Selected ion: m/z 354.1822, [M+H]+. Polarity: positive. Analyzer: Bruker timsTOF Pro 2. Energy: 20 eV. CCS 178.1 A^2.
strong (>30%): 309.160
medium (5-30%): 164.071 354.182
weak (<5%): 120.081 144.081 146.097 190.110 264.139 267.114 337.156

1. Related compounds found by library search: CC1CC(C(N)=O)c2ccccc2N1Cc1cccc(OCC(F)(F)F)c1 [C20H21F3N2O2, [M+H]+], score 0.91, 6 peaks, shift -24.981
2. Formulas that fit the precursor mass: C11H25FN7O3P (+2.5 ppm), C20H23N3O3 (+2.8 ppm), C17H27ClF3NO (+4.5 ppm), C15H32ClN3S2 (+6.5 ppm), C15H21F2N7O (-7.5 ppm); 45 CHNOPSFCl formulas within 10 ppm
3. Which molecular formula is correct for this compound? C20H23N3O3
4. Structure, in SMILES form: CC1CC(C(N)=O)c2ccccc2N1Cc1cccc(OCC(N)=O)c1
